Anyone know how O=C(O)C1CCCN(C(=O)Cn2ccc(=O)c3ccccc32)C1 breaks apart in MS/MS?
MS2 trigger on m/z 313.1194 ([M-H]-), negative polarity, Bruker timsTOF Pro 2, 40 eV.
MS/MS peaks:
102.034	85
128.050	130	C9H6N-
128.071	650	C6H10NO2-
144.045	241	C9H6NO-
157.053	173	C10H7NO-
158.061	999	C10H8NO-
184.040	426	C11H6NO2-
Ion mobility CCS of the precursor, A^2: 174.9
